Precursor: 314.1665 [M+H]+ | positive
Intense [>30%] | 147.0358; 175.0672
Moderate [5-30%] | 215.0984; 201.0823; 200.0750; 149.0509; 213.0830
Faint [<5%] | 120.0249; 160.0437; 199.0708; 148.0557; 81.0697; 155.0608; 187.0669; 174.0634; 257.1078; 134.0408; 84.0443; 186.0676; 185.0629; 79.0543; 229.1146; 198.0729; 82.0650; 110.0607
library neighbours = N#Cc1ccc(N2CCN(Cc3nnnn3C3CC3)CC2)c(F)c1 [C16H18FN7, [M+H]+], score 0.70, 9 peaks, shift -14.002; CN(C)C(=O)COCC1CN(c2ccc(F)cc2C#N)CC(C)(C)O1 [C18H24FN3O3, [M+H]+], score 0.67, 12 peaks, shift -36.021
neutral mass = 313.1590
formula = C18H20FN3O
fragments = 215.0984 C13H12FN2+, 175.0672 C10H8FN2+, 147.0358 C8H4FN2+
rdbe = 10
smiles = N#Cc1cc(F)ccc1N1CCC2C(CCC(=O)N2C2CC2)C1
instrument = Bruker timsTOF Pro 2
collision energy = 40 eV
ccs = 166.6
